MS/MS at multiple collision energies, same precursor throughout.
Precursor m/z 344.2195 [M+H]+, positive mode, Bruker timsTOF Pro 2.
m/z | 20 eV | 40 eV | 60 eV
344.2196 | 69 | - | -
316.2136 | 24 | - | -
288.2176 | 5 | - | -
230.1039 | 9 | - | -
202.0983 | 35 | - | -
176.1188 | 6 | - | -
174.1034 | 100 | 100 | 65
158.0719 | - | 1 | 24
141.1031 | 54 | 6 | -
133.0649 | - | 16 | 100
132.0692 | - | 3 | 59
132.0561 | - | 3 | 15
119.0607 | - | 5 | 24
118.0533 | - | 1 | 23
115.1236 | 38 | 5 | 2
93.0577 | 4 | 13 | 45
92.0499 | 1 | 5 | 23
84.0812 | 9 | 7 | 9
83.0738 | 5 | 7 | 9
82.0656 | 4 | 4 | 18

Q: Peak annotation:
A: 141.1031 C7H13N2O+; 133.0649 C9H9O+; 115.1236 C6H15N2+; 93.0577 C6H7N+; 92.0499 C6H6N+; 82.0656 C5H8N+
Q: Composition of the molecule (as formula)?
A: C17H25N7O
Q: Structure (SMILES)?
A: CCC(Nc1nnnn1-c1ccccc1)C(=O)N1CCC(CNC)C1
